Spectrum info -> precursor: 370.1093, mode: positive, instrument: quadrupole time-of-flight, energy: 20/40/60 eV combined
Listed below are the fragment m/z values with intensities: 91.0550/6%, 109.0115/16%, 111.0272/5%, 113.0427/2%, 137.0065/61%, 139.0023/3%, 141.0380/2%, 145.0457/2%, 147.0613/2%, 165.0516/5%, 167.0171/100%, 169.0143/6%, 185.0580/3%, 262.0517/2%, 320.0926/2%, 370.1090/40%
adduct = [M+H]+
formula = C18H18F3NO2S
smiles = O=C(NC(CCc1ccccc1)C(F)(F)F)c1cc2c(s1)CCOC2
